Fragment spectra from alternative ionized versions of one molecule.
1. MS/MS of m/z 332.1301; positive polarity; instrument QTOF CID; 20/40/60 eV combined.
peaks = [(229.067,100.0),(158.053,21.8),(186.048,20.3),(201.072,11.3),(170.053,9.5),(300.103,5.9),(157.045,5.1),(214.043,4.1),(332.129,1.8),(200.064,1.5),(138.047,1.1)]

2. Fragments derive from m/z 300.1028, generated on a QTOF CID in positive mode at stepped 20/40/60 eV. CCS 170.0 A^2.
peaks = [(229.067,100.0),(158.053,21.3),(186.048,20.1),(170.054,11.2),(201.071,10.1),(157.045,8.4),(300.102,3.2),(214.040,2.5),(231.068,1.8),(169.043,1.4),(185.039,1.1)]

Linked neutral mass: 331.1228 from 332.1301 as [M+H]+, 331.1217 from 300.1028 as [M+H-CH3OH]+
{"formula": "C18H18FNO4", "fragments": "from the [M+H]+ precursor, 229.067 C14H10FO2+; 201.072 C13H10FO+; 186.048 C12H7FO+; 170.053 C12H7F+; 158.053 C11H7F+", "name": "methyl 3-({3-fluoro-4'-methoxy-[1,1'-biphenyl]-4-yl}formamido)propanoate", "smiles": "COC(=O)CCNC(=O)c1ccc(-c2ccc(OC)cc2)cc1F"}
